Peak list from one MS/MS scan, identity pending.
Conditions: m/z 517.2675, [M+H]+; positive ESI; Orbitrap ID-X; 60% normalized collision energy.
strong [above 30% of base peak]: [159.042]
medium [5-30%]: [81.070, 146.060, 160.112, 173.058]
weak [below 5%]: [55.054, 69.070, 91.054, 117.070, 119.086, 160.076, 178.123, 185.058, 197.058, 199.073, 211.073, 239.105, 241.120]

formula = C29H35F3N2O3
smiles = CCc1cc(C(C)=NOCc2ccc(C3CCCCC3)c(C(F)(F)F)c2)ccc1CN1CC(C(=O)O)C1
name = Siponimod
